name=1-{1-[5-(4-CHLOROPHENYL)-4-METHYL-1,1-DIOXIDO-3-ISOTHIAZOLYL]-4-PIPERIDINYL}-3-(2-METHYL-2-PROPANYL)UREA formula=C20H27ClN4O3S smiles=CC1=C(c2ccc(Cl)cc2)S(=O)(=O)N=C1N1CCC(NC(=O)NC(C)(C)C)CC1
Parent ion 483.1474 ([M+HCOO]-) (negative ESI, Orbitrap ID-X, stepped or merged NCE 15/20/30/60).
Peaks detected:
**Tall (above 30% of base peak)** 44.998,338.073,437.141
**Medium (5-30%)** 115.087,239.988,255.000,268.007
**Short (below 5%)** 41.998,176.027,196.144,204.045,257.084,274.111,364.052,483.147
